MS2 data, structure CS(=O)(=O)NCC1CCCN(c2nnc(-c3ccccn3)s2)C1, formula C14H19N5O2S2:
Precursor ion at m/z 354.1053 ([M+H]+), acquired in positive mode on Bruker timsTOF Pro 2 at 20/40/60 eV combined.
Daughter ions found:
78.0347[2.5]; 105.0452[6.0]; 123.0142[2.7]; 141.0487[3.8];
162.0126[3.1]; 179.0393[2.2]; 191.0394[6.8]; 205.0551[4.9];
217.0549[10.3]; 245.0863[19.3]; 259.1020[4.9]; 354.1062[100.0]
